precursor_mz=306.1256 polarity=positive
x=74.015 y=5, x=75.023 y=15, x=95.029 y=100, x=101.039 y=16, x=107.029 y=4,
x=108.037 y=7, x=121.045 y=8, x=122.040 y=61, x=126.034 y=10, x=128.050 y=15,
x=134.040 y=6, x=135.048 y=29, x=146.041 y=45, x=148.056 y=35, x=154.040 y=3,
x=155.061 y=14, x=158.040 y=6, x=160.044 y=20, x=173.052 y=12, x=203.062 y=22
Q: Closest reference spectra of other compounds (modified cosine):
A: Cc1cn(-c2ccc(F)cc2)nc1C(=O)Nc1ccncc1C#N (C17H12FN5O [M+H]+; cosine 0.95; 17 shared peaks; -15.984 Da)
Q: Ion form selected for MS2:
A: [M+H]+
Q: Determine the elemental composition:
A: C15H16FN3O3
Q: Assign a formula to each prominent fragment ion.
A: 203.062 C11H8FN2O+; 173.052 C10H6FN2+; 160.044 C9H5FN2+; 158.040 C10H5FN+; 155.061 C10H7N2+; 146.041 C9H5FN+; 95.029 C6H4F+; 75.023 C6H3+
Q: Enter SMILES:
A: Cc1cn(-c2ccc(F)cc2)nc1C(=O)N(C)C(C)C(=O)O
Q: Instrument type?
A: Bruker timsTOF Pro 2
Q: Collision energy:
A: 60 eV
Q: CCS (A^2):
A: 169.5
